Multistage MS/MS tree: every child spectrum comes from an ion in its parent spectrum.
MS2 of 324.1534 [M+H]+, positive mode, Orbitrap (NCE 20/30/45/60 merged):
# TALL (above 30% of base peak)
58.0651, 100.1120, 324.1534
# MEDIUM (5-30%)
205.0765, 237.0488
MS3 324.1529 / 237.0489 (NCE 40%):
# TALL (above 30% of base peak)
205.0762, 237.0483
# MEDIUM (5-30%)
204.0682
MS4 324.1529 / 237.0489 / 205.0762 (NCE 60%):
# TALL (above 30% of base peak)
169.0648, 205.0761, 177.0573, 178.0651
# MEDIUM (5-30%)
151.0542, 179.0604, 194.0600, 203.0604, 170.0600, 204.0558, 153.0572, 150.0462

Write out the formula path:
C19H22N3S+, minus C5H13N gives C14H9N2S+, minus S gives C14H9N2+
Empirical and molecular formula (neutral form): C19H21N3S. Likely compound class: Organoheterocyclic compounds > Benzothiazines > Phenothiazines. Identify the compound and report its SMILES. CC(CN(C)C)CN1c2ccccc2Sc2ccc(C#N)cc21. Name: Cyamemazine.
